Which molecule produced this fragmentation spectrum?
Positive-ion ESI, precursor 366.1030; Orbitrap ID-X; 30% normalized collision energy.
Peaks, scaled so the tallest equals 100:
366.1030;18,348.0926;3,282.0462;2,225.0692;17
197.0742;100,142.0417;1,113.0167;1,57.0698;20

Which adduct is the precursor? [M+H]+
Fragment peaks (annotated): 225.0692 C10H13N2O2S+; 197.0742 C9H13N2OS+; 57.0698 C4H9+
m/z 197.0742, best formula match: C9H13N2OS+
State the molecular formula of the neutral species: C17H20ClN3O2S
Detected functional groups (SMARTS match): amide, benzene ring, thiazole, aryl chloride
Putative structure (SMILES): Cc1ccc(NC(=O)Cc2csc(NC(=O)C(C)(C)C)n2)cc1Cl
Compound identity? N-(4-{[(3-chloro-4-methylphenyl)carbamoyl]methyl}-1,3-thiazol-2-yl)-2,2-dimethylpropanamide
